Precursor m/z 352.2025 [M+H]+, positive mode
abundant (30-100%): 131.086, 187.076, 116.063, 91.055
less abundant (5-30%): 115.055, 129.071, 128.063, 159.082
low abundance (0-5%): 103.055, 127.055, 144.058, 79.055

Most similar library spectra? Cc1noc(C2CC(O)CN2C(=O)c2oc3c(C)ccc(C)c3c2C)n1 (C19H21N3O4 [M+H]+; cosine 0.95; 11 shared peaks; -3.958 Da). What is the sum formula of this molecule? C21H25N3O2. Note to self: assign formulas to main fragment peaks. 187.076 C12H11O2+, 131.086 C10H11+, 116.063 C9H8+. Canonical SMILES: Cc1ccc(C)c2c(C)c(C(=O)N3CCC(Cn4cccn4)CC3)oc12. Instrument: Bruker timsTOF Pro 2. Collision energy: 60 eV. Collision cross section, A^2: 185.7.
